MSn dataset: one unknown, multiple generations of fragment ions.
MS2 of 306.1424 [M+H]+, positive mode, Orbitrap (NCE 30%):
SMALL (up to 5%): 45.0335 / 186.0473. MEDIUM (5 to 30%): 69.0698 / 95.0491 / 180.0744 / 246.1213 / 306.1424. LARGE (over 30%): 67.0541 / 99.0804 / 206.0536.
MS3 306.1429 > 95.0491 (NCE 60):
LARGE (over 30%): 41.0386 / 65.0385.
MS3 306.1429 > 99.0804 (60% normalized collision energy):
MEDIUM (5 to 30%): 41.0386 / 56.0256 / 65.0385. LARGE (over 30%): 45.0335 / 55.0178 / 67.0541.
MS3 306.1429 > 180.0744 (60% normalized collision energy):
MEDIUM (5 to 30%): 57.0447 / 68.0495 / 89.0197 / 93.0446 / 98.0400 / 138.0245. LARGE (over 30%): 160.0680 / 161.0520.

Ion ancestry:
C13H19F3N3O2+ -(C7H12F3N3O)-> C6H7O+
C13H19F3N3O2+ -(C7H8F3N3O)-> C6H11O+
C13H19F3N3O2+ -(C7H10O2)-> C6H9F3N3+
Formula	C13H18F3N3O2
Smiles	COCC1(C(=O)Nc2c(C)c(C(F)(F)F)nn2C)CCC1
